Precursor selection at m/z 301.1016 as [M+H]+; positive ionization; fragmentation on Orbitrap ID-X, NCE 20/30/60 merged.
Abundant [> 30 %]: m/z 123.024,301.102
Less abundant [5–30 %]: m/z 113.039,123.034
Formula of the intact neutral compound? C13H17FN2O3S. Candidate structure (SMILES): CS(=O)(=O)N1CCCN(C(=O)c2ccc(F)cc2)CC1.
